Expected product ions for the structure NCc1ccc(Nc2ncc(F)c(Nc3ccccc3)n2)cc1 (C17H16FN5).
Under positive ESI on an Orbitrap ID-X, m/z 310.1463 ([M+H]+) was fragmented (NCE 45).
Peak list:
{"mass": [94.065,106.065,163.067,188.062,236.075,251.098,264.093,281.120,293.120], "intensity": [4.8,2.9,11.1,5.2,5.2,9.0,19.1,100.0,87.9], "ann": ["C6H8N+","C7H8N+","","C10H7FN3+","","","C16H11FN3+","C16H14FN4+","C17H14FN4+"]}
